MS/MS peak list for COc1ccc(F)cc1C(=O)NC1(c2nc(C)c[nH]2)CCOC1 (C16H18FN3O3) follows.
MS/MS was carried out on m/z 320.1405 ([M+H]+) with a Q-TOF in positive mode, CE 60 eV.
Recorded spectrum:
68.051:7[C4H6N+] 75.024:10 77.039:10 81.045:6[C4H5N2+] 82.022:9[C5H3F+] 83.061:13[C4H7N2+] 95.029:70[C6H4F+] 95.061:72[C5H7N2+] 97.045:19[C6H6F+] 107.061:20[C6H7N2+] 109.076:41[C6H9N2+] 110.017:67 121.076:71[C7H9N2+] 122.084:37[C7H10N2+] 123.056:57[C6H7N2O+] 123.092:90[C7H11N2+] 133.076:20[C8H9N2+] 138.012:26 151.087:39[C8H11N2O+] 153.035:100[C8H6FO2+]
